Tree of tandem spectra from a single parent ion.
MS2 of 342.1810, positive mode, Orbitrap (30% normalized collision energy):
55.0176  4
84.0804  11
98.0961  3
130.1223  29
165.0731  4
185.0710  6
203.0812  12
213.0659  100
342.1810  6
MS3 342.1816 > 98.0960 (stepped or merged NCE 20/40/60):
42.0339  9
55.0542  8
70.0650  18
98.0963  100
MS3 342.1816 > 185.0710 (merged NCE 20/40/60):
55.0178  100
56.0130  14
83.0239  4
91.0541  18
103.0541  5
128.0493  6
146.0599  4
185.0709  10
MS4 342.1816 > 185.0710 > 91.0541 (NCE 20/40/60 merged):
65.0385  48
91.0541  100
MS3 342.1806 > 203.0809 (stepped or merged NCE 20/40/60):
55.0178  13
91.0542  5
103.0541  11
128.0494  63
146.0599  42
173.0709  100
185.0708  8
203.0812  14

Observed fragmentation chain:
C19H24N3O3+ -(C13H12N2O3)-> C6H12N+
C19H24N3O3+ -(C8H15NO2)-> C11H9N2O+
C19H24N3O3+ -(C8H13NO)-> C11H11N2O2+
adduct	[M+H]+
formula	C19H23N3O3
smiles	C1C(OCC)CCCN1C(=O)Cn1cnc(-c2ccccc2)cc1=O
